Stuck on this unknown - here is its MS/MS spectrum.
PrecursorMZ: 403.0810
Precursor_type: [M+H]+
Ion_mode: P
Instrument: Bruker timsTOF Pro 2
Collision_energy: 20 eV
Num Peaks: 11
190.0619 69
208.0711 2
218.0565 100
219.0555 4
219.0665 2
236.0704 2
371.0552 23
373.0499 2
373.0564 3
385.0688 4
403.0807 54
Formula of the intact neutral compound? C18H15ClN4O5
Structure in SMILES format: COC(=O)c1ccc(Cl)c(NC(=O)c2ccc3c(=O)n(C)c(=O)n(C)c3n2)c1
